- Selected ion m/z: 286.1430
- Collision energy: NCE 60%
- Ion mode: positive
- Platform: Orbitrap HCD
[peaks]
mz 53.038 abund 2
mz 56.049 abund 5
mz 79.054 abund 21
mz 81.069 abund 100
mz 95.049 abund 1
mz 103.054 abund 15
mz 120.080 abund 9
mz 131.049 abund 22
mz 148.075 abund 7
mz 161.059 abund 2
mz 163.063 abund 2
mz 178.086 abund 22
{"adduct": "[M+H-H2O]+", "formula": "C17H21NO4", "smiles": "CC(O)(CNC(=O)C1CC=CCC1)c1ccc2c(c1)OCO2"}
